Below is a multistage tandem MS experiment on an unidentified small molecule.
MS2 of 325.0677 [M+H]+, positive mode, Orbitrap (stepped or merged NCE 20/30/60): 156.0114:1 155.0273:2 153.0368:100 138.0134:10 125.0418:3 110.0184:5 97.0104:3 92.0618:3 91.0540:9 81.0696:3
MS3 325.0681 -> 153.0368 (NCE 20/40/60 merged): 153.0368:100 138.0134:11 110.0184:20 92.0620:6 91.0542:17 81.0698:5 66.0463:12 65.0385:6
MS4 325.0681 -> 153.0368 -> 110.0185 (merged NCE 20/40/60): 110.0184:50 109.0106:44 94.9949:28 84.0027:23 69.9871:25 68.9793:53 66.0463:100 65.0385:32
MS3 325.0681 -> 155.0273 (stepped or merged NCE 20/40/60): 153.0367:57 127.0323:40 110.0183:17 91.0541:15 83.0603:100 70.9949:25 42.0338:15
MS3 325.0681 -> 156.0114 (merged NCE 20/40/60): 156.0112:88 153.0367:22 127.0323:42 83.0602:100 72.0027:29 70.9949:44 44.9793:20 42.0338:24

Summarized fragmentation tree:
C14H17N2O3S2+ -(C6H8N2O2S)-> C8H9OS+ -(C2H3O)-> C6H6S+
C14H17N2O3S2+ -(C8H10O2S)-> C6H7N2OS+
C14H17N2O3S2+ -(C8H11NOS)-> C6H6NO2S+
formula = C14H16N2O3S2
smiles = CCc1sc(C(=O)NCc2nc(C)c(C(=O)O)s2)cc1C
